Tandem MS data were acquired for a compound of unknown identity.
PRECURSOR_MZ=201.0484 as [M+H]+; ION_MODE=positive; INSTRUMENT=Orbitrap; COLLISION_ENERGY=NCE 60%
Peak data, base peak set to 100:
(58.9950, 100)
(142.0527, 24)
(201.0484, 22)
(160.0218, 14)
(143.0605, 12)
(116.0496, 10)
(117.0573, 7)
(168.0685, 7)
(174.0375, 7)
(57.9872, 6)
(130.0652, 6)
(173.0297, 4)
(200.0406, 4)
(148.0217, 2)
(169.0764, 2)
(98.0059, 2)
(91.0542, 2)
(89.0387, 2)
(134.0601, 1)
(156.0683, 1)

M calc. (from [M+H]+): 201.0484 - 1.0073 = 200.0411 Da
Candidates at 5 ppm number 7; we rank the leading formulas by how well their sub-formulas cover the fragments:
C11H8N2S +1.5 ppm, 99%
C8H9FN2OS -4.2 ppm, 62%
C5H7F3N2O3 +1.2 ppm, 14%
C10H10ClFO +3.5 ppm, 3%
C9H10FO2P +4.4 ppm, 2%
Given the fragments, C11H8N2S is the most plausible formula (+1.5 ppm; RDBE 9).
Reading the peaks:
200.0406 C11H8N2S+, loss of H
117.0573 C8H7N+, loss of C3H2NS
116.0496 C8H6N+, loss of C3H3NS
Fragments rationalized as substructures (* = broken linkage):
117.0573 *c1c[nH]c2ccccc12
116.0496 *c1c[nH]c2ccccc12
What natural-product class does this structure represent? Alkaloids / Tryptophan alkaloids / Simple indole alkaloids
Matched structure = Camalexin, C11H8N2S, n1ccsc1-c1c[nH]c2ccccc12
Some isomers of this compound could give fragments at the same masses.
